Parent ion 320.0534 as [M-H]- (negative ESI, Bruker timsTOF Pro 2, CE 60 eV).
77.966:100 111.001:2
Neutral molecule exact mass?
321.0606
Anyone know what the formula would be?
C14H15N3O2S2
Detected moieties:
sulfonamide, benzene ring, thiazole
Name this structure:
2-(4-phenyl-1,2,3,6-tetrahydropyridin-1-yl)-1,3-thiazole-5-sulfonamide
Deduced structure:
NS(=O)(=O)c1cnc(N2CC=C(c3ccccc3)CC2)s1
